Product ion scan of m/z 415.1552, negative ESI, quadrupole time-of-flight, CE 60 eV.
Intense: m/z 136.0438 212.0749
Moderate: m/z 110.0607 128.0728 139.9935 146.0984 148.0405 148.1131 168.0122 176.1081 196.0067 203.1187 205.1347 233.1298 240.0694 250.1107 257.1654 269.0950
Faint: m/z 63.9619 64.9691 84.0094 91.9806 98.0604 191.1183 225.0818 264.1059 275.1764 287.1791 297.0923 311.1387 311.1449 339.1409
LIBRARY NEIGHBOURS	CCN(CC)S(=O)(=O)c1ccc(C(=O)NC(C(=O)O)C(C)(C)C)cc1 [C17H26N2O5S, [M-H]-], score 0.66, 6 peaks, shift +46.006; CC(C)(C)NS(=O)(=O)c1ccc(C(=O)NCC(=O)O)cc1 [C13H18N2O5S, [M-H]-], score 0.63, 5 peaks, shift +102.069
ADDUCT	[M+HCOO]-
FORMULA	C17H26N2O5S
FRAGMENTS	212.0749 C10H14NO2S-; 139.9935 C6H4O2S-; 136.0438 C4H10NO2S-
RDBE	6
SMILES	C1(CO)CCN(C(=O)c2ccc(S(=O)(=O)NCC(C)C)cc2)CC1O
